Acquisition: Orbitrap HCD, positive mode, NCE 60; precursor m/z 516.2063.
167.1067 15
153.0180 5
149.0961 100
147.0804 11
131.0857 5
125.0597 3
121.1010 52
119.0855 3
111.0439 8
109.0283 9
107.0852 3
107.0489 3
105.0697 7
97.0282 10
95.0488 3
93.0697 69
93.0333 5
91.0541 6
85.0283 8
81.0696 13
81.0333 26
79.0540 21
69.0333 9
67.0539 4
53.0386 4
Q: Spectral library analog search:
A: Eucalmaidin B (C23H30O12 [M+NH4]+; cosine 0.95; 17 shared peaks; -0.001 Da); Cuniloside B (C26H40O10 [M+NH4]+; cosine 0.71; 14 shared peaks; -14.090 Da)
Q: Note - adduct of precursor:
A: [M+NH4]+
Q: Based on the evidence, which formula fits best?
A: C23H30O12
Q: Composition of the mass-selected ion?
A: C23H34NO12+
Q: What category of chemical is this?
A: Tannins / Hydrolyzable tannins
Q: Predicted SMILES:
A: CC(C)(O)C1CC=C(C(=O)OCC2OC(Oc3cc(C(=O)O)cc(O)c3O)C(O)C(O)C2O)CC1
Q: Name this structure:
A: cypellocarpin A
Q: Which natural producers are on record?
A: Eucalyptus globulus, Eucalyptus cypellocarpa, Eucalyptus camaldulensis
